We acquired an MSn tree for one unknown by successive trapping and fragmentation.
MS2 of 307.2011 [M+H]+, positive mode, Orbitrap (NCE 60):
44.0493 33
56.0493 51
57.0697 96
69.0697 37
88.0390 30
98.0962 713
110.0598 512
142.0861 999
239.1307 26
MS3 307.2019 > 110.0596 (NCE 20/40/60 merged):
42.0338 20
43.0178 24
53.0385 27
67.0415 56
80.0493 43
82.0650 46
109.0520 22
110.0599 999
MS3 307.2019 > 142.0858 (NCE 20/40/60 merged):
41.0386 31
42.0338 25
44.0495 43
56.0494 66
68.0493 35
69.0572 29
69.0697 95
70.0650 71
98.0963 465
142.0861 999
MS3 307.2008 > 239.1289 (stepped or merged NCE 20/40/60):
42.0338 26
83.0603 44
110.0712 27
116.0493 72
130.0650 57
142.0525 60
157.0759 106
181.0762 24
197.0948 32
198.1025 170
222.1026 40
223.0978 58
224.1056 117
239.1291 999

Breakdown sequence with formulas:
C17H27N2O3+ -(C11H19NO2)-> C6H8NO+
C17H27N2O3+ -(C10H15NO)-> C7H12NO2+
- Which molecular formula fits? C17H26N2O3
- Structural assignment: Cc1cnccc1OCC1CCN(C(=O)OC(C)(C)C)CC1
